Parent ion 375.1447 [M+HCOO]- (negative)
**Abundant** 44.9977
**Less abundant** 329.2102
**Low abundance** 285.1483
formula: C19H22O5
class: Lipids and lipid-like molecules > Prenol lipids > Terpene lactones
np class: Terpenoids / Diterpenoids / Colensane and Clerodane diterpenoids
smiles: CC1=CC(=O)CC2C1(O)CCC(C)C21CC(c2ccoc2)OC1=O
name: 5'-(furan-3-yl)-4a-hydroxy-4,7-dimethylspiro[5,6,7,8a-tetrahydro-1H-naphthalene-8,3'-oxolane]-2,2'-dione
reported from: Croton schiedeanus
instrument: Orbitrap ID-X
collision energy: NCE 20
